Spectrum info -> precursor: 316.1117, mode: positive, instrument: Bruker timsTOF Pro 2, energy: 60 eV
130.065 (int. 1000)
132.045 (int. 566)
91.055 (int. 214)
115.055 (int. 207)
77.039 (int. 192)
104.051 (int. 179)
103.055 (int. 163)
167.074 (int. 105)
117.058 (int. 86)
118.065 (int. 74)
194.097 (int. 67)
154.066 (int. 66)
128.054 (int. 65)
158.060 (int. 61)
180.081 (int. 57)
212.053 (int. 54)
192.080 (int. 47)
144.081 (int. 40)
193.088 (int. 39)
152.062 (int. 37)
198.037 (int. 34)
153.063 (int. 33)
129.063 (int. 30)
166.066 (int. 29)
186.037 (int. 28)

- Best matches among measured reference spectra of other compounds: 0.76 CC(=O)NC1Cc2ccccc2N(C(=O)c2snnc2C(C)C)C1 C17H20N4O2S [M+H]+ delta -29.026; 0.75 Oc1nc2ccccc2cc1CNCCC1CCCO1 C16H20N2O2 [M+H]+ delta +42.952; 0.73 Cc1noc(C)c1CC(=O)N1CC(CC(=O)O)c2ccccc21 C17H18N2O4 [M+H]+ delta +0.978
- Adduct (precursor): [M+H]+
- Formulas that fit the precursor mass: C16H17N3O2S (+0.9 ppm), C14H22NO3PS (-4.4 ppm), C18H15F2NO2 (-8.4 ppm), C13H18ClF4NO (+9.9 ppm); 48 CHNOPSFCl formulas within 10 ppm
- Neutral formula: C16H17N3O2S
- Fragment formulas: 132.045 C8H6NO+, 130.065 C9H8N+, 91.055 C7H7+
- What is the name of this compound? 1-(4-cyclopropyl-1,2,3-thiadiazole-5-carbonyl)-3-methoxy-1,2,3,4-tetrahydroquinoline
- Resolved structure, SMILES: COC1Cc2ccccc2N(C(=O)c2snnc2C2CC2)C1
